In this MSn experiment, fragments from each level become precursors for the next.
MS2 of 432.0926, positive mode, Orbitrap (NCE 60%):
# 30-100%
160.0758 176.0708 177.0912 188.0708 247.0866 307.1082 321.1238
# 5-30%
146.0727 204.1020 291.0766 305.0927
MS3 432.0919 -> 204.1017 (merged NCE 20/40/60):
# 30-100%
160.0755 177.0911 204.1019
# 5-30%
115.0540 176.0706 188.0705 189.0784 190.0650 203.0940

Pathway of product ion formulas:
C20H23BrN3O3+ -(C8H9BrN2O)-> C12H14NO2+
{"adduct": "[M+H]+", "formula": "C20H22BrN3O3", "smiles": "CNC(=O)N1N=C(c2ccc(Br)cc2)c2cc(OC)c(OC)cc2CC1C"}
